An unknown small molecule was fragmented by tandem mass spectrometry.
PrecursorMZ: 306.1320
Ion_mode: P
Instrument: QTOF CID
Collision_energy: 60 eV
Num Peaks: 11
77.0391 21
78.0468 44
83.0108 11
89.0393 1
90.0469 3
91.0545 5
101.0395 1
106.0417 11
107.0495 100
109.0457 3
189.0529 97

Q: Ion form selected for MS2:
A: [M+H]+
Q: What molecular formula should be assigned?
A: C14H18F3NO3
Q: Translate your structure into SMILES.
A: CN(Cc1ccc(OCC(F)(F)F)cc1)C1COCC1O
